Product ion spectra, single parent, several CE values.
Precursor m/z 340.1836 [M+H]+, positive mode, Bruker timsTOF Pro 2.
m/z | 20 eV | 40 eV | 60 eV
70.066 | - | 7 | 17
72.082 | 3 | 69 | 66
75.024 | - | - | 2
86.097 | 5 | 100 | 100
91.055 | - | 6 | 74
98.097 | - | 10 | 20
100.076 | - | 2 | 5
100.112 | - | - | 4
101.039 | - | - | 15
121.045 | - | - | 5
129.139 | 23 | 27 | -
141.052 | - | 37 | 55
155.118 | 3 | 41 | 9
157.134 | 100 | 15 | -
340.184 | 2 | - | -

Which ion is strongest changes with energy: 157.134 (C8H17N2O+) at the low end, 86.097 (C5H12N+) at the high end.
FRAGMENTS: 157.134 C8H17N2O+, 155.118 C8H15N2O+, 141.052 C8H7F2+, 129.139 C7H17N2+, 101.039 C8H5+, 98.097 C6H12N+, 91.055 C7H7+, 86.097 C5H12N+
FORMULA: C17H23F2N3O2
SMILES: CCCN1CCCN(C(=O)NCc2ccc(C(F)F)cc2)CC1=O
NAME: N-{[4-(difluoromethyl)phenyl]methyl}-3-oxo-4-propyl-1,4-diazepane-1-carboxamide
